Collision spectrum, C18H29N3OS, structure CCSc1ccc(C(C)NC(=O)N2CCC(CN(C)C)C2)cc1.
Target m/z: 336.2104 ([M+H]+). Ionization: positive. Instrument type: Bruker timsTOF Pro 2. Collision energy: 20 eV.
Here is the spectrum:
mass	intensity
155.1185	4
165.0741	100
167.0707	5
172.1452	18
336.2115	8
Ion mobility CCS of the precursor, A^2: 181.2
